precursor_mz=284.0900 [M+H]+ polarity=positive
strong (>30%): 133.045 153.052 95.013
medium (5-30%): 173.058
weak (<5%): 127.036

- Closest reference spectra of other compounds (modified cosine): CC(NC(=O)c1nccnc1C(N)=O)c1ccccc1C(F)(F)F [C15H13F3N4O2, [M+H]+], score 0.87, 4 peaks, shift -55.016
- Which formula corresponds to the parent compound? C14H12F3NO2
- Key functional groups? amide, benzene ring, furan, trifluoromethyl
- Which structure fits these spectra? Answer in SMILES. O=C(NCCc1ccc(C(F)(F)F)cc1)c1ccoc1
- MS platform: Bruker timsTOF Pro 2
- CE: 40 eV
- CCS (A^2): 160.1
